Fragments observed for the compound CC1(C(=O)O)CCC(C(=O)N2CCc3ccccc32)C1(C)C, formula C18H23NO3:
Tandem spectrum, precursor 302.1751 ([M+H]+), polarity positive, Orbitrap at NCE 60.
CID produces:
(109.101 7) <C8H13+> / (118.065 11) <C8H8N+> / (120.080 3) <C8H10N+> / (128.049 10) <C9H6N+> / (137.096 6) <C9H13O+> / (146.060 100) <C9H8NO+> / (256.170 3) <C17H22NO+>
